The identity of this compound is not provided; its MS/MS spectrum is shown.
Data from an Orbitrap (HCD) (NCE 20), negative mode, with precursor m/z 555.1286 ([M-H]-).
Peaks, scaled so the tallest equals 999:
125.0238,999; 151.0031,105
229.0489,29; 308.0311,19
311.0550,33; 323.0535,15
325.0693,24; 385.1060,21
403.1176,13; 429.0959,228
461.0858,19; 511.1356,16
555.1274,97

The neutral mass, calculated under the [M-H]- assumption, is 555.1286 + 1.0073 = 556.1359 Da.
My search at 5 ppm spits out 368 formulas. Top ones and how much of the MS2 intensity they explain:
C30H19F3N4O4 +0.1 ppm, 100%
C21H21F4N8O4P -0.1 ppm, 100%
C23H27F2N4O6PS +0.3 ppm, 100%
C31H24O10 -1.9 ppm, 100%
Parsimony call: C31H24O10 (-1.9 ppm, RDBE 20) beats C30H19F3N4O4, which covers the fragments equally but needs more heteroatom kinds.
Consistent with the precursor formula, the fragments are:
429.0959 C25H17O7-, loss of C6H6O3
311.0550 C17H11O6-, loss of C14H12O4
151.0031 C7H3O4-, loss of C24H20O6
125.0238 C6H5O3-, loss of C25H18O7
Structural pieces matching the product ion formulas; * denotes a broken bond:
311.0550 *C(=O)C(*)C1C(=O)c2c(O)cc(O)cc2OC1c1ccc(O)cc1
The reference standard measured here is Sikokianin C, C31H24O10, COc1ccc(C2Oc3cc(O)cc(O)c3C(=O)C2C2C(=O)c3c(O)cc(O)cc3OC2c2ccc(O)cc2)cc1.
How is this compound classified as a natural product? Shikimates and Phenylpropanoids > Flavonoids > Flavanones
Family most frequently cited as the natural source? Thymelaeaceae
